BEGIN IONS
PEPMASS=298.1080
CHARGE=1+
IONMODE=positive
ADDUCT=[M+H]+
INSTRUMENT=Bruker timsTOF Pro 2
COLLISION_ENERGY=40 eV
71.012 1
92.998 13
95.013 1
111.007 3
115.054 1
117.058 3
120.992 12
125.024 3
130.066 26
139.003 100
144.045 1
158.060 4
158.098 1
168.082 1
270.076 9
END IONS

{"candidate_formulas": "C10H21ClN3O3P (-0.6 ppm), C17H15NO4 (+2.1 ppm), C9H20ClN5O2S (-6.4 ppm), C12H24ClNOS2 (+6.5 ppm), C10H17F6NS (+7.2 ppm); 37 CHNOPSFCl formulas within 10 ppm", "formula": "C17H15NO4", "fragments": "139.003 C6H3O4+; 130.066 C9H8N+; 92.998 C5HO2+", "name": "5-({1',2'-dihydrospiro[cyclobutane-1,3'-indol]-1'-yl}carbonyl)furan-3-carboxylic acid", "smiles": "O=C(O)c1coc(C(=O)N2CC3(CCC3)c3ccccc32)c1"}
